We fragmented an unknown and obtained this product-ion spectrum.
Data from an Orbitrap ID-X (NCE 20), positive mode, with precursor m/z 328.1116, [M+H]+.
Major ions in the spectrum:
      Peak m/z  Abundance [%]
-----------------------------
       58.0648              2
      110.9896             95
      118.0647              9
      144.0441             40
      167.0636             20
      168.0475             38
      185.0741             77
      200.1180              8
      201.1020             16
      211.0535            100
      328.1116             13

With [M+H]+ as the ion type, we get M = 328.1116 - 1.0073 = 327.1043.
Candidates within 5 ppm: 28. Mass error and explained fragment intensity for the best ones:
C8H19FN7O2PS +0.2 ppm, 100%
C9H19ClFN7OS -0.3 ppm, 88%
C17H17N3O2S +0.5 ppm, 100%
C14H18FN3O3S -3.0 ppm, 100%
C12H17F4N3OS +4.5 ppm, 60%
Result: C17H17N3O2S (+0.5 ppm, RDBE 11). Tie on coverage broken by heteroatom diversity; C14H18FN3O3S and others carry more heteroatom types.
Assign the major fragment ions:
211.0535 C9H11N2O2S+, loss of C8H7N
201.1020 C12H13N2O+, loss of C5H5NOS
200.1180 C12H14N3+, loss of C5H4O2S
185.0741 C8H13N2OS+, loss of C9H5NO
168.0475 C8H10NOS+, loss of C9H8N2O
167.0636 C8H11N2S+, loss of C9H7NO2
144.0441 C9H6NO+, loss of C8H12N2OS
118.0647 C8H8N+, loss of C9H10N2O2S
110.9896 C5H3OS+, loss of C12H15N3O
Fragment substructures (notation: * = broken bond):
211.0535 *C(=O)NCCCNC(=O)c1cccs1
201.1020 *CCCNC(=O)c1cc2ccccc2[nH]1
185.0741 *NCCCNC(=O)c1cccs1
168.0475 *CCCNC(=O)c1cccs1
The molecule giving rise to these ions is O=C(NCCCNC(=O)c1cccs1)c1cc2ccccc2[nH]1 (C17H17N3O2S).
